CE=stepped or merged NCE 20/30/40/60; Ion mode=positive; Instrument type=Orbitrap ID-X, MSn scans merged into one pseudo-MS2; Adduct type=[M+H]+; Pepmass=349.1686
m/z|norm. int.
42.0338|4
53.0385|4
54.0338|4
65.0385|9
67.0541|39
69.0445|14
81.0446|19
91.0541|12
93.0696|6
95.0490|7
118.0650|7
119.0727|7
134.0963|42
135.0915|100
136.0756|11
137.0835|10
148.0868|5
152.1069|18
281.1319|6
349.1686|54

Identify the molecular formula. C17H24N4O2S. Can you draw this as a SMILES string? Cc1ccc(S(=O)(=O)NC2CC(Cn3cccn3)C2)cc1N(C)C.
